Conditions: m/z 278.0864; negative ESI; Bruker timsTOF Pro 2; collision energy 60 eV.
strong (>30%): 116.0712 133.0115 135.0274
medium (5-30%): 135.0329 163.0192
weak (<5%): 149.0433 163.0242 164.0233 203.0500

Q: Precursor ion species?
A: [M-H]-
Q: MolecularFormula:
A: C14H17NO3S
Q: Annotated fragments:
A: 163.0242 C9H7OS-, 135.0329 C7H5NO2-, 135.0274 C8H7S-, 133.0115 C8H5S-, 116.0712 C5H10NO2-
Q: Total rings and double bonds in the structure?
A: 7
Q: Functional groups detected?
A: carboxylic acid; amide; thioether; benzene ring
Q: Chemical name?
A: 2-[1-(2,3-dihydro-1-benzothiophen-3-yl)-N-propylformamido]acetic acid
Q: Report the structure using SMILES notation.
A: CCCN(CC(=O)O)C(=O)C1CSc2ccccc21
